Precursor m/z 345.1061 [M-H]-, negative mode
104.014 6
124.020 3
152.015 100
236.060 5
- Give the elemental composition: C18H16F2N2O3
- Composition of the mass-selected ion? C18H15F2N2O3-
- Annotated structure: O=C1CCC(C(=O)Nc2ccc(OCc3cccc(F)c3)c(F)c2)N1
- Which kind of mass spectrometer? Bruker timsTOF Pro 2
- Which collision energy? 40 eV
- CCS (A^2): 188.3
